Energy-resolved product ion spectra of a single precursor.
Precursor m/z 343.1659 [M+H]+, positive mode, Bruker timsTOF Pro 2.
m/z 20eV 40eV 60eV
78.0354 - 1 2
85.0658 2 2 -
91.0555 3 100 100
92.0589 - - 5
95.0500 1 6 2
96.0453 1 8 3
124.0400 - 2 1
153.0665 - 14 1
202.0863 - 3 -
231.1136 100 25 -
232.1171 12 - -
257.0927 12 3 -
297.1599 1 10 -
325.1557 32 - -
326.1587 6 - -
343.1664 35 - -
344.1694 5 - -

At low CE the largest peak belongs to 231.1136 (C13H15N2O2+); by high CE, 91.0555 (C7H7+) is largest.
{"fragments": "325.1557 C19H21N2O3+; 297.1599 C18H21N2O2+; 257.0927 C14H13N2O3+; 231.1136 C13H15N2O2+; 153.0665 C7H9N2O2+; 91.0555 C7H7+", "formula": "C19H22N2O4", "smiles": "N1(C(=O)C2(CO)CCC2)CC2C(=O)N(Cc3ccccc3)C(=O)C2C1"}
